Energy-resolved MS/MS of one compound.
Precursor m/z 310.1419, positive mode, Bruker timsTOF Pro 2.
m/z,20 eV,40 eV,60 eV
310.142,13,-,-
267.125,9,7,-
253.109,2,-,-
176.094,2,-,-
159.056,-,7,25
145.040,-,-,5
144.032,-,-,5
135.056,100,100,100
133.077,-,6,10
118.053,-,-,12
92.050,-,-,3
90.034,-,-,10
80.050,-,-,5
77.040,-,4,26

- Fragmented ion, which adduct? [M+H]+
- Top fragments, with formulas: 135.056 C7H7N2O+, 118.053 C7H6N2+, 77.040 C6H5+
- Based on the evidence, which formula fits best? C15H15N7O
- Give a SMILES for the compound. Cn1nnnc1-c1cccc(NC(=O)c2n[nH]c3c2CCC3)c1
